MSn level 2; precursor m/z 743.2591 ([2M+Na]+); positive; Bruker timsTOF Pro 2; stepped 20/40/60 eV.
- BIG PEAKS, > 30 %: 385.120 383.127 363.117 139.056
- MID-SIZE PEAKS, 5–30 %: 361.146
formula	C18H21ClN4O2
name	(2S)-N-[(4-chloro-1-methyl-1H-pyrrol-2-yl)methyl]-N-methyl-1-(pyridine-2-carbonyl)pyrrolidine-2-carboxamide
smiles	CN(Cc1cc(Cl)cn1C)C(=O)C1CCCN1C(=O)c1ccccn1
